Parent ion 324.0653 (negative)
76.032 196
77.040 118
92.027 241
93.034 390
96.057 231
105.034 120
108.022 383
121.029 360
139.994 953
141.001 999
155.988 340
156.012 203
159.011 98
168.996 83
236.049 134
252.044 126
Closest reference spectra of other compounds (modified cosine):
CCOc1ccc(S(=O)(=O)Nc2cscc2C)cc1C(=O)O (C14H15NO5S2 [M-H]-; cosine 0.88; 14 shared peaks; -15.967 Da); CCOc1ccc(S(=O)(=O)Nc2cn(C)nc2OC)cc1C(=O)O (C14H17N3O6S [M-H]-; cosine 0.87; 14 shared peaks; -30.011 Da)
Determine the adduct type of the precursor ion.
[M-H]-
Monoisotopic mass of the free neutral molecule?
325.0732
Which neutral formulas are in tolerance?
C16H20ClNS2 (0.0 ppm), C13H15N3O5S (-2.0 ppm), C8H14Cl2FN9 (-2.3 ppm); 72 CHNOPSFCl formulas within 10 ppm
Proposed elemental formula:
C13H15N3O5S
What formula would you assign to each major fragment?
141.001 C6H5O2S-; 139.994 C4H2N3OS-; 121.029 C7H5O2-; 96.057 C4H6N3-; 93.034 C6H5O-
Structural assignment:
Cn1ccc(NS(=O)(=O)c2ccc(OCC)c(C(=O)O)c2)n1
Instrument:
Bruker timsTOF Pro 2
CE:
40 eV
Collision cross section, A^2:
233.8
